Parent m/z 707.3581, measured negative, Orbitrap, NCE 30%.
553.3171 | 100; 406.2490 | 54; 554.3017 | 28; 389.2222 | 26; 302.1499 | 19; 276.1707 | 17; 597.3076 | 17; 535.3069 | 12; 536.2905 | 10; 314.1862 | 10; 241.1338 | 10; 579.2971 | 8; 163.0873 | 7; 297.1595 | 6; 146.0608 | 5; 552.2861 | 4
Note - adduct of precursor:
[M+Cl]-
Suggest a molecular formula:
C39H52N4O6
rdbe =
16
Q: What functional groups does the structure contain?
amide, alcohol, carbamate, benzene ring
Output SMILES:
CC(C)CC(NC(=O)C(Cc1ccccc1)CC(O)C(Cc1ccccc1)NC(=O)OC(C)(C)C)C(=O)NC(Cc1ccccc1)C(N)=O
